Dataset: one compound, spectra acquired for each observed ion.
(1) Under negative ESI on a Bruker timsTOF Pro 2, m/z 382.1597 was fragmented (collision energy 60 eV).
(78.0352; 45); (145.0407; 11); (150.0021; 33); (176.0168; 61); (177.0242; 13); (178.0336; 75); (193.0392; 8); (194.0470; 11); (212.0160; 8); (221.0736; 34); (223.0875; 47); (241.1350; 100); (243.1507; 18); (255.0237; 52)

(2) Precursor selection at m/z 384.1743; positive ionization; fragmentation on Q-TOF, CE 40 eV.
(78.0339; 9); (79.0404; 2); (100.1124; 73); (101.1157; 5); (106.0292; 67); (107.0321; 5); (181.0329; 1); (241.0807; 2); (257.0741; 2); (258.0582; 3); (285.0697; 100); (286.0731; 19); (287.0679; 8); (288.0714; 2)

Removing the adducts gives 383.1670 from 382.1597 as [M-H]-; 383.1670 from 384.1743 as [M+H]+.
{"formula": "C21H25N3O2S", "fragments": "from the [M+H]+ precursor, 285.0697 C15H13N2O2S+, 258.0582 C14H12NO2S+, 106.0292 C6H4NO+, 100.1124 C6H14N+, 78.0339 C5H4N+", "smiles": "CCC1CCN(C(=O)c2c(NC(=O)c3cccnc3)sc3c2CCCC3)C1"}
